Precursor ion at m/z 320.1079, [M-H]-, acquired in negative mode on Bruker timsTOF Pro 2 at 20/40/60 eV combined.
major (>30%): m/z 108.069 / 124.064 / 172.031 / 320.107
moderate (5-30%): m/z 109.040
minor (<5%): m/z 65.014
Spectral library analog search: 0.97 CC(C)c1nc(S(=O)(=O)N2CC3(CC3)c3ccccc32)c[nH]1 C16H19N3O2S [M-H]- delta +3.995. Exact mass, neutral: 321.1147. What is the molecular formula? C15H19N3O3S. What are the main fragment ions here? 172.031 C6H8N2O2S-, 108.069 C6H8N2-, 65.014 C3HN2-. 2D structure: CC1CN(S(=O)(=O)c2c[nH]c(C(C)C)n2)c2ccccc2O1.
